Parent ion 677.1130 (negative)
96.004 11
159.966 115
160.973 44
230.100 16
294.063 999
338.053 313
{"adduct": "[2M-H]-", "formula": "C15H17NO4S2", "name": "5-[(2,3-dimethylphenyl)(methyl)sulfamoyl]-3-methylthiophene-2-carboxylic acid", "smiles": "Cc1cc(S(=O)(=O)N(C)c2cccc(C)c2C)sc1C(=O)O", "instrument": "Bruker timsTOF Pro 2", "collision_energy": "20/40/60 eV combined", "ccs": "245.5"}
